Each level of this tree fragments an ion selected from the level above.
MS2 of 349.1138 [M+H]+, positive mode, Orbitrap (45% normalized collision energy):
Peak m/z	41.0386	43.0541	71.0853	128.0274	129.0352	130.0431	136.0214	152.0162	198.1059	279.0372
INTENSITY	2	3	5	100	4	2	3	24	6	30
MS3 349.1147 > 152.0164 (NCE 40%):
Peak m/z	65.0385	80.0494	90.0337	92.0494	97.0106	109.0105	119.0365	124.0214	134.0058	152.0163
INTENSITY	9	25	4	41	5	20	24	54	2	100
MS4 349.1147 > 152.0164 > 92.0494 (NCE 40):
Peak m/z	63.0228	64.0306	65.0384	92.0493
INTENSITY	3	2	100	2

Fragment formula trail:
C16H21N4OS2+ -(C9H15N3S)-> C7H6NOS+ -(COS)-> C6H6N+
- Formula: C16H20N4OS2
- Connectivity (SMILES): CC(C)CCSc1nnc(Cn2c(=O)sc3ccccc32)n1C
